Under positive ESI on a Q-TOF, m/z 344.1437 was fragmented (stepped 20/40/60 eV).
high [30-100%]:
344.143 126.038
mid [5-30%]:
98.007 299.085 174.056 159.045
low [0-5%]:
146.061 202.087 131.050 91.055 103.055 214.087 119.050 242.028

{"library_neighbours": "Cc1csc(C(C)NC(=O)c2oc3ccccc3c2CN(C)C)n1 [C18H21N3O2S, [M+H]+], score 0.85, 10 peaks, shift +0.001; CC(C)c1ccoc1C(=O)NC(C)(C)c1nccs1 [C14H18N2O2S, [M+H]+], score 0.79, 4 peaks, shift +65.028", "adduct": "[M+H]+", "formula": "C18H21N3O2S", "fragments": "299.085 C16H15N2O2S+; 202.087 C12H12NO2+; 174.056 C10H8NO2+; 159.045 C10H7O2+; 146.061 C9H8NO+; 126.038 C6H8NS+; 98.007 C4H4NS+", "neutral_losses": "C2H7N (dimethylamine or ethylamine) to 299.085", "smiles": "CCC(NC(=O)c1oc2ccccc2c1CN(C)C)c1nccs1"}
